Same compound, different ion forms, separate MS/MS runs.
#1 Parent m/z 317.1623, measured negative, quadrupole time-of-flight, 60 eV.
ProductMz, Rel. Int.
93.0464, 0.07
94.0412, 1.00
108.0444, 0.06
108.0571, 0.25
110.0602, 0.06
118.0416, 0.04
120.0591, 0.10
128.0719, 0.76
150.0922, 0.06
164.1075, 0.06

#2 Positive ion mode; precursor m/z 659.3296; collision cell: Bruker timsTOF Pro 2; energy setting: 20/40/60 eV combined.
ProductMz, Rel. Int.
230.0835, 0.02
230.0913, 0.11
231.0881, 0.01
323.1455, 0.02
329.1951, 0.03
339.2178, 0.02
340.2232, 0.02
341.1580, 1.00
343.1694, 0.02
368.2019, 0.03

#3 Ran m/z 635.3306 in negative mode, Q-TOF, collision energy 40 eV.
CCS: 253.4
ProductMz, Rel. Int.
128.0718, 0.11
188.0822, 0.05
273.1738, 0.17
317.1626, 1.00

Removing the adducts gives 318.1696 from 317.1623 as [M-H]-; 318.1702 from 659.3296 as [2M+Na]+; 318.1689 from 635.3306 as [2M-H]-.
Q: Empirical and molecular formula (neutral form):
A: C16H22N4O3
Q: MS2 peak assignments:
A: from the [M-H]- precursor, 164.1075 C10H14NO-; 128.0719 C6H10NO2-; 108.0571 C5H6N3-; 94.0412 C4H4N3-; 93.0464 C5H5N2-
Q: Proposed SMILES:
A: O=C(O)C1CCCCN1C(=O)C1CCN(c2cnccn2)CC1
